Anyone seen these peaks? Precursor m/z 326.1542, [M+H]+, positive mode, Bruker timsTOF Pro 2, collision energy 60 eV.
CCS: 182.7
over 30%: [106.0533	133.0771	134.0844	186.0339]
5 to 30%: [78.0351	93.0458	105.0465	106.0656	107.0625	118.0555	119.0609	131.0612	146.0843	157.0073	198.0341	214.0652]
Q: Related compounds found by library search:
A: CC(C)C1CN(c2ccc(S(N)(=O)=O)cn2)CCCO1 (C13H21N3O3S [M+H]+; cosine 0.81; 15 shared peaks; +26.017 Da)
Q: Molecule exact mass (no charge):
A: 325.1460
Q: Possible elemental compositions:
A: C15H21ClFN5 (-0.1 ppm), C15H23N3O3S (+2.8 ppm), C12H22ClF2N5O (-3.6 ppm), C17H21F2NO3 (-6.2 ppm); 36 CHNOPSFCl formulas within 10 ppm
Q: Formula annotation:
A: C15H23N3O3S
Q: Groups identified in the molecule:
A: sulfonamide, pyridine
Q: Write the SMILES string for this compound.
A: C1C(C)OCCCN1c1ccc(S(=O)(=O)NCC2CC2)cn1
